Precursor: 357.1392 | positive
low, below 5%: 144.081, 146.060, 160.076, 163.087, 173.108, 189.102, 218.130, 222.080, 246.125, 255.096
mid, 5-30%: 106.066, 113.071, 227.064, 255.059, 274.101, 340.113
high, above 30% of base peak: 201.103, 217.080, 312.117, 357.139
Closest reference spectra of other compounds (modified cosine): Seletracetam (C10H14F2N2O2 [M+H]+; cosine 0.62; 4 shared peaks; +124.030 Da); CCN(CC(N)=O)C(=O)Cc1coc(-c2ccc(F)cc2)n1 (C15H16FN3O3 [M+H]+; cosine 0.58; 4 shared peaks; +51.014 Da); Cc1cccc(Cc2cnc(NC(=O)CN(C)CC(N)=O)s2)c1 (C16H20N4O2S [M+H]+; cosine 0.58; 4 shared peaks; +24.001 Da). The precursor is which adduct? [M+H]+. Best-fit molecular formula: C18H20N4O2S. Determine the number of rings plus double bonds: 11. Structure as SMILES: NC(=O)C1(NCC(=O)Nc2cccc(CSc3ccccn3)c2)CC1. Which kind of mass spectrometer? Bruker timsTOF Pro 2. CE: 20 eV. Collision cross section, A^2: 181.5.
